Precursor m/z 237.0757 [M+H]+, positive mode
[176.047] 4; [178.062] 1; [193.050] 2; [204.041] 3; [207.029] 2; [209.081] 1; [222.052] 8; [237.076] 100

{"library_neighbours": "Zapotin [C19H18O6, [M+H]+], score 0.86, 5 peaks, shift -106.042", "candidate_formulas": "C12H12O5 (-0.2 ppm), C8H8F4N4 (-0.4 ppm), C10H14F2O2S (+0.7 ppm); 6 CHNOPSFCl formulas within 5 ppm", "formula": "C12H12O5", "precursor_ion": "C12H13O5+", "np_class": "Shikimates and Phenylpropanoids; Coumarins; Simple coumarins", "smiles": "COc1cc2ccc(=O)oc2c(OC)c1OC", "name": "Dimethylfraxetin", "reported_from": "Zanthoxylum ailanthoides, Zanthoxylum nitidum, Zanthoxylum integrifoliolum and 2 more", "instrument": "Orbitrap ID-X", "collision_energy": "20% (normalized)"}
